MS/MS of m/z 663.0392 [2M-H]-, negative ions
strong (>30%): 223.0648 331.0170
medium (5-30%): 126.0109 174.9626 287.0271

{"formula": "C12H13ClN2O5S", "fragments": "174.9626 C6H4ClO2S-", "rdbe": "7", "smiles": "NC(=O)C1CCCN1S(=O)(=O)c1ccc(C(=O)O)c(Cl)c1", "name": "4-{[(2R)-2-carbamoylpyrrolidin-1-yl]sulfonyl}-2-chlorobenzoic acid", "instrument": "Bruker timsTOF Pro 2", "collision_energy": "stepped 20/40/60 eV", "ccs": "233.0"}
